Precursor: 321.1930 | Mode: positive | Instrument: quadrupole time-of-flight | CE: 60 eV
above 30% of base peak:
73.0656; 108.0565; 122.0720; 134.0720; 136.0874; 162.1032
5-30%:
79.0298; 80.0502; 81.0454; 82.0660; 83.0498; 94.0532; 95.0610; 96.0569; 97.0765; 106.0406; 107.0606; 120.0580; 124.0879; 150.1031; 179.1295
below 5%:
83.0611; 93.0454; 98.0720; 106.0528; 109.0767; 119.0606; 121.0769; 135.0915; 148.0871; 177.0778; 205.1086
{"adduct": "[M+H]+", "precursor_ion": "C16H25N4O3+", "formula": "C16H24N4O3", "rdbe": "7", "smiles": "COC(=O)CC(C)(C)C(=O)N1CCCN(c2cccnn2)CC1", "name": "methyl 3,3-dimethyl-4-oxo-4-[4-(pyridazin-3-yl)-1,4-diazepan-1-yl]butanoate"}
